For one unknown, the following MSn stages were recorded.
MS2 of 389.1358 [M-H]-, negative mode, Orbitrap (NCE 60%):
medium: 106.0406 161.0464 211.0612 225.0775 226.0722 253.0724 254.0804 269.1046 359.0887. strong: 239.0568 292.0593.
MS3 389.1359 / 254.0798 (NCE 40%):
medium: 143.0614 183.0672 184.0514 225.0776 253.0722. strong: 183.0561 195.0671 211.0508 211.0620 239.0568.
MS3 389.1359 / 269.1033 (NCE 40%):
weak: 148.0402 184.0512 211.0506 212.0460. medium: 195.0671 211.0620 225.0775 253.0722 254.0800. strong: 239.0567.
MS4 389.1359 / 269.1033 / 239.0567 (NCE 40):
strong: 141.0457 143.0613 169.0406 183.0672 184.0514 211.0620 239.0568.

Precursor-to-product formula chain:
C20H17N6O3-, minus C7H7N2O gives C13H10N4O2-
C20H17N6O3-, minus C6H4N2O gives C14H13N4O2-, minus C2H6 gives C12H7N4O2-
Formula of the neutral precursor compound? C20H18N6O3. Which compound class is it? Diazines / Pyrimidines and pyrimidine derivatives. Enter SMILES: COc1ccc(-c2cc3nccn3c(Nc3ncccc3C(N)=O)n2)cc1OC. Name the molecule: BAY 61-3606.
